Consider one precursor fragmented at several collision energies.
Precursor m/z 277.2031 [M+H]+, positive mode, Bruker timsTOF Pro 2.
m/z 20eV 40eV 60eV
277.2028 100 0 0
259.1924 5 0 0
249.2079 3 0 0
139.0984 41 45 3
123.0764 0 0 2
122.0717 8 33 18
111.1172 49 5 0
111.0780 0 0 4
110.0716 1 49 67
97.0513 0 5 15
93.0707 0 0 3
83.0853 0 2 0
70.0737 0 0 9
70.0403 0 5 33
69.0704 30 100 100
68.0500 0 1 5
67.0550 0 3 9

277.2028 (C15H25N4O+) dominates at low energy and 69.0704 (C5H9+) at high energy.
Fragments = 139.0984 C6H11N4+, 122.0717 C6H8N3+, 111.1172 C8H15+, 110.0716 C5H8N3+, 97.0513 C3H5N4+, 70.0403 C2H4N3+, 69.0704 C5H9+
Formula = C15H24N4O
Smiles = N(Cc1nncn1C1CC1)C(=O)C1(CC(C)C)CCC1
